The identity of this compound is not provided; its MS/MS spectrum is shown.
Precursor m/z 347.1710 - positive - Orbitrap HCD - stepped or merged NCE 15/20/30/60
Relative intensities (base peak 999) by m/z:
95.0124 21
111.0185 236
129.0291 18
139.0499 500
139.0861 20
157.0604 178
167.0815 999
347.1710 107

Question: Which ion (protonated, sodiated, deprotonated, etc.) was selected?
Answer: [M+H]+
Question: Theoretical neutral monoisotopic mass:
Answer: 346.1641
Question: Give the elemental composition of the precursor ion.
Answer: C17H23N4O4+
Question: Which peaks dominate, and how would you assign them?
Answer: 167.0815 C8H11N2O2+; 139.0499 C6H7N2O2+
Question: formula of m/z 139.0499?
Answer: C6H7N2O2+
Question: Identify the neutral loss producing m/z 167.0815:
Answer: C9H12N2O2
Question: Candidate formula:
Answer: C17H22N4O4
Question: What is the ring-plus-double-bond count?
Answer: 9
Question: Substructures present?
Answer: amide; piperazine; furan; pyrazole
Question: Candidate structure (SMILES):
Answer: CCOc1nn(CC)cc1C(=O)N1CCN(C(=O)c2ccco2)CC1
